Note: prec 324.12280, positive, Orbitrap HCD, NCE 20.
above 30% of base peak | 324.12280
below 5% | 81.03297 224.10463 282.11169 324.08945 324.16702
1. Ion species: [M+H]+
2. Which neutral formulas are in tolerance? C11H18F5NO4 (-0.2 ppm), C19H17NO4 (-0.7 ppm), C10H19FN5O4P (-1.1 ppm); 28 CHNOPSFCl formulas within 5 ppm
3. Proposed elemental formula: C19H17NO4
4. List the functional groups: benzene ring, pyridine
5. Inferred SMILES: O=c1cc(O)c2c(=O)n(-c3ccccc3)c3c(c2o1)CCCCC3
